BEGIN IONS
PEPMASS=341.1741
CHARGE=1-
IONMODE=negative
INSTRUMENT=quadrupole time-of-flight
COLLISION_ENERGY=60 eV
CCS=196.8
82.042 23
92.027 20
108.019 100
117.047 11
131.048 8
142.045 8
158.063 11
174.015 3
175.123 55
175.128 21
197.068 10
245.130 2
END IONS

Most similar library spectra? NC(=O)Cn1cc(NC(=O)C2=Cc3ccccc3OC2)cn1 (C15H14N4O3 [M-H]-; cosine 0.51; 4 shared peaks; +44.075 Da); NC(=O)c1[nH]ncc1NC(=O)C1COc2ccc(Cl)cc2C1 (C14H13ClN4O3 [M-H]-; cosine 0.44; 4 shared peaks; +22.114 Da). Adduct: [M-H]-. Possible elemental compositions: C14H23FN6O3 (-0.6 ppm), C17H22N6O2 (+2.8 ppm), C14H26ClF3N4 (+4.6 ppm), C16H29F3O2S (-7.8 ppm), C17H24F6 (+9.2 ppm); 46 CHNOPSFCl formulas within 10 ppm. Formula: C17H22N6O2. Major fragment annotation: 117.047 C7H5N2-; 92.027 C4H2N3-; 82.042 C3H4N3-. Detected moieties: amide; pyridine; piperidine; pyrazole. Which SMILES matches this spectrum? CC1CCN(c2ccc(C(=O)NCC(=O)Nc3cn[nH]c3)cn2)CC1. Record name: 2-{[6-(4-methylpiperidin-1-yl)pyridin-3-yl]formamido}-N-(1H-pyrazol-4-yl)acetamide.
